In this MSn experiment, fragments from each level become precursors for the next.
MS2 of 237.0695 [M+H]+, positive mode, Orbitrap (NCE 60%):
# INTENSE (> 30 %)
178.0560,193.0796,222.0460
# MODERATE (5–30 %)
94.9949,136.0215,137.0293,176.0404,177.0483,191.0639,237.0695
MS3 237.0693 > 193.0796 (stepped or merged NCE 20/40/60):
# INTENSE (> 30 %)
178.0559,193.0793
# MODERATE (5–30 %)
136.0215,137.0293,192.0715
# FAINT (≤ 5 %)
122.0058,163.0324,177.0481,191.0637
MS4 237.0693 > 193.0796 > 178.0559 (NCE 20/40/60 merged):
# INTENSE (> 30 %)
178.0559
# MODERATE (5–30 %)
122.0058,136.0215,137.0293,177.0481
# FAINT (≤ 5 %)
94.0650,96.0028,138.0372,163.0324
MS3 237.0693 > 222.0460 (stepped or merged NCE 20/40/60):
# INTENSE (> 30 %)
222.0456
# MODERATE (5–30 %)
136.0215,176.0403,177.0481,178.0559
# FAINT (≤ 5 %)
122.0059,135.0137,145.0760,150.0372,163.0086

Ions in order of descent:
C11H13N2O2S+ -(CO2)-> C10H13N2S+ -(CH3)-> C9H10N2S+
C11H13N2O2S+ -(CH3)-> C10H10N2O2S+
Formula	C11H12N2O2S
Smiles	CCc1nc(C)c2c(C)c(C(=O)O)sc2n1
